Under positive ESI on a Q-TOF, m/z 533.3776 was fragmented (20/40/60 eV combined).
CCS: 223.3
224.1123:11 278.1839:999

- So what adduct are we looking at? [2M+Na]+
- Provide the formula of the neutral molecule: C13H25N3O2
- Major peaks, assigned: 278.1839 C13H25N3NaO2+
- What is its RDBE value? 3
